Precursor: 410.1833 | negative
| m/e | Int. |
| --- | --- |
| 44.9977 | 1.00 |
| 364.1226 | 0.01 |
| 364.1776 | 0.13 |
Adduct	[M+HCOO]-
Neutral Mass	365.1852
Formula	C20H23N5O2
Precursor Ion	C21H24N5O4-
Fragments	364.1776 C20H22N5O2-
Smiles	O=C(NC1CC1)c1ccc(C(=O)N2CCCN(c3cccnn3)CC2)cc1
Instrument	Orbitrap ID-X
Collision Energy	20% (normalized)
